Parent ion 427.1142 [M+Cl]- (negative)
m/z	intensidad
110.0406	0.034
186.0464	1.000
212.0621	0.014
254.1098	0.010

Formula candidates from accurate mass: C22H18F2N4O (-0.2 ppm), C15H25ClN4O6 (-3.7 ppm), C12H28N2O10S (-4.3 ppm); 73 CHNOPSFCl formulas within 5 ppm
Proposed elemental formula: C22H18F2N4O
What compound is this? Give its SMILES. N#Cc1cnc2ccc(F)cc2c1N1CCC(C(=O)Nc2ccc(F)cc2)CC1
Which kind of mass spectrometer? Orbitrap ID-X
Which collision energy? 60% (normalized)
